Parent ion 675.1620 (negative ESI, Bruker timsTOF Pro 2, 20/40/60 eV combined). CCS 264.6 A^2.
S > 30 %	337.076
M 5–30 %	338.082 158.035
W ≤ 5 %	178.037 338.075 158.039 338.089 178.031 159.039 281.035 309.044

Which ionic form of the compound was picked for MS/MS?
[2M-H]-
Chemical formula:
C17H14N4O2S
Assigned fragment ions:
337.076 C17H13N4O2S-
Total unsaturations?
13
Output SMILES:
O=C1CCSc2ccc(C(=O)Nc3ccc4[nH]ncc4c3)cc2N1
